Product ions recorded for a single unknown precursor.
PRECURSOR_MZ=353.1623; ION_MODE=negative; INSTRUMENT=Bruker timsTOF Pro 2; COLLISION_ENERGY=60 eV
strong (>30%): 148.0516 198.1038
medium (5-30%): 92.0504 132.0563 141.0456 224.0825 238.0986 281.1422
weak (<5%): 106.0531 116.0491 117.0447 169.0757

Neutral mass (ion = [M-H]-): 353.1623 + 1.0073 = 354.1696 Da.
54 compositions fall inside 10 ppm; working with C19H22N4O3 (+1.1 ppm; RDBE 11).
Working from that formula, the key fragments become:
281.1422 C16H17N4O-, loss of C3H4O2
238.0986 C14H12N3O-, loss of C5H9NO2
224.0825 C13H10N3O-, loss of C6H11NO2
198.1038 C12H12N3-, loss of C7H9NO3
148.0516 C7H6N3O-, loss of C12H15NO2
141.0456 C9H5N2-, loss of C10H16N2O3
132.0563 C7H6N3-, loss of C12H15NO3
117.0447 C7H5N2-, loss of C12H16N2O3
92.0504 C6H6N-, loss of C13H15N3O3
Record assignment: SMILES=O=C(CN1CCCC1C(=O)O)Nc1cc(C2CC2)nn1-c1ccccc1; formula=C19H22N4O3
Remember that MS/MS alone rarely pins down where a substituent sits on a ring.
